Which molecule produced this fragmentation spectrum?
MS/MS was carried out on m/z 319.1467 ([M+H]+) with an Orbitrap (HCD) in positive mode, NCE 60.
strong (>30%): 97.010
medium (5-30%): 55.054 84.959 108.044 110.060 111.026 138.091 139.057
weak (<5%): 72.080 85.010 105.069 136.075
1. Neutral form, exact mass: 318.1402
2. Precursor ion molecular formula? C17H23N2O2S+
3. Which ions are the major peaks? 139.057 C8H11S+, 111.026 C6H7S+, 110.060 C6H8NO+, 108.044 C6H6NO+, 55.054 C4H7+
4. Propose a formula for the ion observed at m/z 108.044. C6H6NO+
5. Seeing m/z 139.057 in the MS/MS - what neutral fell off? C9H12N2O2
6. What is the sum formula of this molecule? C17H22N2O2S
7. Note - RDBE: 8
8. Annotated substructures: urea; benzene ring; thiophene
9. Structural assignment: CCOc1ccc(NC(=O)NCC(C)(C)c2ccsc2)cc1
